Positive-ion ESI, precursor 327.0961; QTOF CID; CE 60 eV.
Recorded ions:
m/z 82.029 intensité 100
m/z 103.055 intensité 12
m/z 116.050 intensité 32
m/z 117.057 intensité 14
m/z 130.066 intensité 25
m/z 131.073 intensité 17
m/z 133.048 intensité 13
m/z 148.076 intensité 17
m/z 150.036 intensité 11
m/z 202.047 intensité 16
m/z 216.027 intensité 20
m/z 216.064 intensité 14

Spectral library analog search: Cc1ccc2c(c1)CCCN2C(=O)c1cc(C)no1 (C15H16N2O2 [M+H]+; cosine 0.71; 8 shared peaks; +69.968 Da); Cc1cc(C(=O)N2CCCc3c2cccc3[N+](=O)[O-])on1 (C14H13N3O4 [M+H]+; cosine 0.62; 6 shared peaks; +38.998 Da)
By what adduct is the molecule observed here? [M+H]+
Monoisotopic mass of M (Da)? 326.0878
What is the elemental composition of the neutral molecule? C15H13F3N2O3
Write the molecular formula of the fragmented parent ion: C15H14F3N2O3+
Annotate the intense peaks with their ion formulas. 216.064 C10H9F3NO+, 216.027 C9H5F3NO2+, 202.047 C9H7F3NO+, 148.076 C9H10NO+, 131.073 C9H9N+, 130.066 C9H8N+, 116.050 C8H6N+, 82.029 C4H4NO+
Assigned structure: Cc1cc(C(=O)N2CCCc3cc(OC(F)(F)F)ccc32)on1
